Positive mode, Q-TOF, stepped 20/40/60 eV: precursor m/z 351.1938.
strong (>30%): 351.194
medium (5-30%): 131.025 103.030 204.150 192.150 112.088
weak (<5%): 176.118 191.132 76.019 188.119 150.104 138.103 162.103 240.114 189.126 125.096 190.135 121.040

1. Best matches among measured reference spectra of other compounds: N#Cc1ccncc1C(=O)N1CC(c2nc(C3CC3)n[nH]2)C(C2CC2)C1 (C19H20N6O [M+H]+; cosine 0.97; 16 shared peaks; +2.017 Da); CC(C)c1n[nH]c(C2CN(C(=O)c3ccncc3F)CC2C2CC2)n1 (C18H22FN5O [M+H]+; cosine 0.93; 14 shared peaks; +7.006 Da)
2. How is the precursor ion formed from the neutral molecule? [M+H]+
3. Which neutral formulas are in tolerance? C19H22N6O (+2.9 ppm), C11H23F5N6O (+3.3 ppm), C19H30N2S2 (+4.2 ppm), C18H26N2O5 (+6.7 ppm), C16H32ClN2O2P (-7.1 ppm); 41 CHNOPSFCl formulas within 10 ppm
4. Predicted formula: C19H22N6O
5. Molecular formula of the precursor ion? C19H23N6O+
6. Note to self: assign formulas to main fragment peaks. 204.150 C12H18N3+, 131.025 C7H3N2O+, 103.030 C6H3N2+
7. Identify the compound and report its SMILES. CC(C)c1n[nH]c(C2CN(C(=O)c3cnccc3C#N)CC2C2CC2)n1
